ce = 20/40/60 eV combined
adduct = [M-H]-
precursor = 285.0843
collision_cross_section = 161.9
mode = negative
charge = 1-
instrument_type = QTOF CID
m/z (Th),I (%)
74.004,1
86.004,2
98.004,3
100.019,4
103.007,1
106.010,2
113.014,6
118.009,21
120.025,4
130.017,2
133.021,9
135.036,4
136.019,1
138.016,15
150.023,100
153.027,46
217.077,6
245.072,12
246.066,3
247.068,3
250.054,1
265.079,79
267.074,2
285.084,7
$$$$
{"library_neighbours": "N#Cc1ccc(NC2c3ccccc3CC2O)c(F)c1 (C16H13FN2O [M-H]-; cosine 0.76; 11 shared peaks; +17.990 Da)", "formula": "C16H12F2N2O", "fragments": "265.079 C16H10FN2O-, 245.072 C16H9N2O-, 217.077 C15H9N2-, 153.027 C7H3F2N2-, 138.016 C7H2F2N-, 133.021 C7H2FN2-, 118.009 C7HFN-, 113.014 C7HN2-", "name": "3,5-difluoro-4-{[(1R,2S)-2-hydroxy-2,3-dihydro-1H-inden-1-yl]amino}benzonitrile", "smiles": "N#Cc1cc(F)c(NC2c3ccccc3CC2O)c(F)c1"}
